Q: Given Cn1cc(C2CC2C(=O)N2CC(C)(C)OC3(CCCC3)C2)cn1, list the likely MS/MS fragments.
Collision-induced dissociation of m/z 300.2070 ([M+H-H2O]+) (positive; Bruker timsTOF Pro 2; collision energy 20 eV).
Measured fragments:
> 121.0761; 3
> 149.0711; 44
> 152.1441; 31
> 220.1470; 4
> 300.2074; 100
